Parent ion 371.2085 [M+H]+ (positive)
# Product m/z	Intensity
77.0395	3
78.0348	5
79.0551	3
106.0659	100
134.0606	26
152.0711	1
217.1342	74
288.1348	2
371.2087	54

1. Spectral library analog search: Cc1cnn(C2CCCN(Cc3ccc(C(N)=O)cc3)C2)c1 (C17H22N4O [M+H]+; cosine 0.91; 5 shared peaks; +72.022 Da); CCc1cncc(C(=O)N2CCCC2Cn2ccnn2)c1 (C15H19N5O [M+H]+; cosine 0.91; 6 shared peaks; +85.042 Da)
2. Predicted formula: C20H26N4O3
3. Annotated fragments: 217.1342 C13H17N2O+, 134.0606 C8H8NO+, 106.0659 C7H8N+, 78.0348 C5H4N+
4. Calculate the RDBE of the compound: 10
5. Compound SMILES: CCc1cccnc1C(=O)N1CCCCC1c1nnc(C2CCOCC2)o1
6. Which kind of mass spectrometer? Bruker timsTOF Pro 2
7. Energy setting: stepped 20/40/60 eV
8. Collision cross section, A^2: 194.2
